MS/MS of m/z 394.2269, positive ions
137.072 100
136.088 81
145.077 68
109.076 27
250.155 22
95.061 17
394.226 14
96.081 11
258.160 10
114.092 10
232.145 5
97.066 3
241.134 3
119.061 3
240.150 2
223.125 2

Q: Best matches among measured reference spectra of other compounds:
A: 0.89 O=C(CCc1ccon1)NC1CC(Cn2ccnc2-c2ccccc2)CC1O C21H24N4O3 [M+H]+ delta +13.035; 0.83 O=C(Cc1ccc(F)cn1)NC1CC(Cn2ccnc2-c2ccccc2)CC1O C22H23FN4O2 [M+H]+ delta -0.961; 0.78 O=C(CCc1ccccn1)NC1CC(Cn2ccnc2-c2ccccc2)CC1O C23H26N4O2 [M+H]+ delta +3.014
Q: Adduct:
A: [M+H]+
Q: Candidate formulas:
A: C19H28FN5O3 (+5.1 ppm), C22H27N5O2 (+8.0 ppm), C14H28F5N5O2 (+8.4 ppm); 49 CHNOPSFCl formulas within 10 ppm
Q: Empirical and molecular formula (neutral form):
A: C22H27N5O2
Q: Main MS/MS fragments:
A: 258.160 C15H20N3O+, 250.155 C13H20N3O2+, 145.077 C9H9N2+, 137.072 C7H9N2O+, 136.088 C7H10N3+, 109.076 C6H9N2+, 96.081 C6H10N+, 95.061 C5H7N2+
Q: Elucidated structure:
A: Cc1cc(CCC(=O)NC2CC(Cn3ccnc3-c3ccccc3)CC2O)[nH]n1
Q: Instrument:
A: Bruker timsTOF Pro 2
Q: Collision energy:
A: 40 eV
Q: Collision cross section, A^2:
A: 185.3
